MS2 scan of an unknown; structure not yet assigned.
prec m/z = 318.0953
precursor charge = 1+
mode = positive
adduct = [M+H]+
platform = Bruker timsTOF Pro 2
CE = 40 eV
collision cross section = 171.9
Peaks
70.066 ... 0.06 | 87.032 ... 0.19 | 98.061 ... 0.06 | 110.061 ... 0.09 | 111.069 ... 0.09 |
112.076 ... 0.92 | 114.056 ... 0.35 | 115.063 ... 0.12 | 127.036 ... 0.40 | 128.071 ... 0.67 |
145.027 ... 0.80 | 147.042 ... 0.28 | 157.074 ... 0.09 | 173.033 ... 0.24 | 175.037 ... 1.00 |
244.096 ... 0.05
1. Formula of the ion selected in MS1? C14H15F3NO4+
2. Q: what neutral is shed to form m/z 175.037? C6H9NO3
3. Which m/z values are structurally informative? 70.066 = pyrrolinium (proline/pyrrolidine immonium)
4. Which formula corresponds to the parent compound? C14H14F3NO4
5. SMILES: O=C(COc1cccc(C(F)(F)F)c1)N1CCC(C(=O)O)C1
